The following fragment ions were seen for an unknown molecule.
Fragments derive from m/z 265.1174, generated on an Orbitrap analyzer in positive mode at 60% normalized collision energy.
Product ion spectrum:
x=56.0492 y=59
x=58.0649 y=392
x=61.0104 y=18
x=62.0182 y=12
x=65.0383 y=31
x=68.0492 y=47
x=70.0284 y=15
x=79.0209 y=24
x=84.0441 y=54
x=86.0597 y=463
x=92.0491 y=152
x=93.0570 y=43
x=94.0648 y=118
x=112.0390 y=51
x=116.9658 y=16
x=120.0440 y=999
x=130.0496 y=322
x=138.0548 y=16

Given [M+H]+, one obtains M = 265.1174 - 1.0073 = 264.1101 Da.
We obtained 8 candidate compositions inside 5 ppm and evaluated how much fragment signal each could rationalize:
C8H17ClN6O2 -0.1 ppm, 45%
C7H17N6O3P +0.6 ppm, 62%
C11H18F2N2OS -2.5 ppm, 62%
C13H16N2O4 -3.3 ppm, 98%
C13H16N2O4 explains the most fragment signal, so it is taken as the formula (-3.3 ppm, 7 rings plus double bonds).
Explained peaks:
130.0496 C5H8NO3+, loss of C8H9NO
120.0440 C7H6NO+, loss of C6H11NO3
94.0648 C6H8N+, loss of C7H9NO4
92.0491 C6H6N+, loss of C7H11NO4
86.0597 C4H8NO+, loss of C9H9NO3
58.0649 C3H8N+, loss of C10H9NO4
56.0492 C3H6N+, loss of C10H11NO4
These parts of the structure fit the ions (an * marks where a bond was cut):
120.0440 *C(=O)Cc1ccncc1
94.0648 *Cc1ccncc1
92.0491 *Cc1ccncc1
86.0597 *C1COCCN1*
Our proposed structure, O=C(O)CC1COCCN1C(=O)Cc1ccncc1, matches the formula C13H16N2O4.
